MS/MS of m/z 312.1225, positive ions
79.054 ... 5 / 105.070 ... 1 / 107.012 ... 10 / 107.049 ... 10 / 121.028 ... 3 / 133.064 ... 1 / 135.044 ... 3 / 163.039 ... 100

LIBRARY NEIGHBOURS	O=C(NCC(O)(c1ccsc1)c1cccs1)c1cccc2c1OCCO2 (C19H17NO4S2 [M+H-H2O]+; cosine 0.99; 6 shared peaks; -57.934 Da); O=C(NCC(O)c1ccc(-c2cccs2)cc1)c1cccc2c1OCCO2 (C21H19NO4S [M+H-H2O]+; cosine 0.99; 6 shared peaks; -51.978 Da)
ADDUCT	[M+H-H2O]+
FORMULA	C18H19NO5
FRAGMENTS	163.039 C9H7O3+, 107.049 C7H7O+, 107.012 C6H3O2+
GROUPS	amide, alcohol, benzene ring, furan
SMILES	O=C(NCC1(O)CCCc2occc21)c1cccc2c1OCCO2
INSTRUMENT	Orbitrap ID-X
COLLISION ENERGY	NCE 60%
